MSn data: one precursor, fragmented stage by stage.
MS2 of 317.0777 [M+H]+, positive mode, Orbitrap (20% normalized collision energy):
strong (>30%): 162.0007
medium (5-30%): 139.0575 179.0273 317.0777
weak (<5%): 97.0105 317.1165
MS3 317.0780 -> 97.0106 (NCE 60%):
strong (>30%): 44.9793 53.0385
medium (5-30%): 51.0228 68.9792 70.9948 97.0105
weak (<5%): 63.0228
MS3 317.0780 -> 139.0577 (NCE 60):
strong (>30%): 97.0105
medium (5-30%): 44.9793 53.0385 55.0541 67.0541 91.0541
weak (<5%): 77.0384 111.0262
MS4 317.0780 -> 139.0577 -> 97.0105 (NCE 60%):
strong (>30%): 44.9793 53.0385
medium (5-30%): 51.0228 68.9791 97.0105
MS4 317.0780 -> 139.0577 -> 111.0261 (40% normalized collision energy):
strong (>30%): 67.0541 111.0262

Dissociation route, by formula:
C16H17N2OS2+ -(C8H6N2OS)-> C8H11S+ -(C3H6)-> C5H5S+
C16H17N2OS2+ -(C8H6N2OS)-> C8H11S+ -(C2H4)-> C6H7S+
Which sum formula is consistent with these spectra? C16H16N2OS2
Structural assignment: c1c(C(=O)NCC(C)(C)c2ccsc2)ccc2ncsc12
